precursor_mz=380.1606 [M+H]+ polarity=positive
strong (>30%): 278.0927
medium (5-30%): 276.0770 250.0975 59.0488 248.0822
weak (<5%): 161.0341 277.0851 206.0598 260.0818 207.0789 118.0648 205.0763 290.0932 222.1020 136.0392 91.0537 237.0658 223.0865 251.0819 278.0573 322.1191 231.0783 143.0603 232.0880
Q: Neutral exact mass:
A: 379.1532
Q: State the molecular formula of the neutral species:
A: C21H21N3O4
Q: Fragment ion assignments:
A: 278.0927 C16H12N3O2+; 276.0770 C16H10N3O2+; 250.0975 C15H12N3O+
Q: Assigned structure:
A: C#Cc1cccc(Nc2ncnc3cc(OCCOC)c(OCCO)cc23)c1
Q: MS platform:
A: Orbitrap ID-X
Q: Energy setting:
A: 60% (normalized)
